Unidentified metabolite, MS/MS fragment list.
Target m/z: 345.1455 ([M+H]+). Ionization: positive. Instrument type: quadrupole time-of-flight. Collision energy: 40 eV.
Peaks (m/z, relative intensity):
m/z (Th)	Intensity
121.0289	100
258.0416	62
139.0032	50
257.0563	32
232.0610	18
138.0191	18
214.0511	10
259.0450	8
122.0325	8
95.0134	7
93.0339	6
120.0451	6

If [M+H]+ is correct, the neutral compound is 345.1455 - 1.0073 = 344.1382 Da.
Got 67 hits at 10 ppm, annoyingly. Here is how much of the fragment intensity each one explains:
C15H21FN2O6 -0.4 ppm, 92%
C11H20N8O3S +0.9 ppm, 98%
C9H22F2N8S2 +1.5 ppm, 88%
C18H20N2O5 +2.9 ppm, 100%
C16H22F2N2O2S +3.5 ppm, 98%
Formula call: C18H20N2O5 | +2.9 ppm | RDBE 10
Fragment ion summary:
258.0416 C13H8NO5+, loss of C5H13N
257.0563 C13H9N2O4+, loss of C5H12O
232.0610 C12H10NO4+, loss of C6H11NO
214.0511 C12H8NO3+, loss of C6H13NO2
139.0032 C6H3O4+, loss of C12H18N2O
138.0191 C6H4NO3+, loss of C12H17NO2
120.0451 C7H6NO+, loss of C11H15NO4
95.0134 C5H3O2+, loss of C13H18N2O3
Substructures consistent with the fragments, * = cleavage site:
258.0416 *C(=O)c1ccc(NC(=O)c2ccc(C(=O)O)o2)cc1
257.0563 *NC(=O)c1ccc(NC(=O)c2ccc(C(*)=O)o2)cc1
232.0610 *c1ccc(NC(=O)c2ccc(C(=O)O)o2)cc1
139.0032 *C(=O)c1ccc(C(=O)O)o1
The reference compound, CCC(C)(C)NC(=O)c1ccc(NC(=O)c2ccc(C(=O)O)o2)cc1, has the formula C18H20N2O5.
